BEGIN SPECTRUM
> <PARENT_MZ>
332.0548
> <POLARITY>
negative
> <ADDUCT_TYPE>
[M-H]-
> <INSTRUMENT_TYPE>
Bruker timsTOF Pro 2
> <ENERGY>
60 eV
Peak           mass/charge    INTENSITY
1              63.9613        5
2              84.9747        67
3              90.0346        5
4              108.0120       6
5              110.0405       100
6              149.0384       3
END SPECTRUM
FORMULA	C12H16FN3O3S2
FRAGMENTS	110.0405 C6H5FN-, 108.0120 C2H6NO2S-, 90.0346 C6H4N-, 84.9747 C3HOS-, 63.9613 O2S-
GROUPS	amide; sulfonamide; thioether; benzene ring; aryl fluoride
SMILES	CN(C)S(=O)(=O)N1CSCC1C(=O)Nc1ccc(F)cc1
NAME	3-(dimethylsulfamoyl)-N-(4-fluorophenyl)-1,3-thiazolidine-4-carboxamide
